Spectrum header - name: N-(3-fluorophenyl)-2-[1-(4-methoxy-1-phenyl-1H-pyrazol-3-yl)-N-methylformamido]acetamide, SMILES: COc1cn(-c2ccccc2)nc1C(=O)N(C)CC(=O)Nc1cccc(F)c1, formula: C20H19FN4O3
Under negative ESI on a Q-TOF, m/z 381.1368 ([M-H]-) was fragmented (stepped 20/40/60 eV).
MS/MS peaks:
Weak at m/z 192.034 [C9H5FN2O2-]; 207.057 [C10H8FN2O2-]; 256.073 [C13H10N3O3-].
Medium at m/z 110.042 [C6H5FN-]; 124.057 [C7H7FN-]; 131.038; 173.072 [C10H9N2O-].
Strong at m/z 158.049 [C9H6N2O-]; 381.137 [C20H18FN4O3-].
CCS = 194.8
